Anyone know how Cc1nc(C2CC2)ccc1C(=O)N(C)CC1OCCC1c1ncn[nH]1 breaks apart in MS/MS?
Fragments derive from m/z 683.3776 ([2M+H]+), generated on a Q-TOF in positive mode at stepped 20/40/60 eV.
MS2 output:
<peaks>
342.193,100.0 (C18H24N5O2+)
160.077,21.0 (C10H10NO+)
132.081,2.2 (C9H10N+)
</peaks>
